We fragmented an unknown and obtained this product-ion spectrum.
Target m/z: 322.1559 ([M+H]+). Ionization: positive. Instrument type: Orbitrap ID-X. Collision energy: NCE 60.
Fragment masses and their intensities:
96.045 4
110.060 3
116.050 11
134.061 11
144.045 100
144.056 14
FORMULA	C19H19N3O2
SMILES	c1cc2cc[nH]c2cc1C(=O)N1CCC(Oc2ccc(C)cn2)C1
